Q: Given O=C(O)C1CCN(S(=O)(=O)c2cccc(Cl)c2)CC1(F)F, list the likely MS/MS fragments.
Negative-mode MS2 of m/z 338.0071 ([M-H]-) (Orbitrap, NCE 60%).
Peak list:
# big peaks [above 30% of base peak]
111.0007, 174.9628
# mid-size peaks [5-30%]
62.9886, 63.9622, 126.9957, 154.9907
# small peaks [below 5%]
64.9700
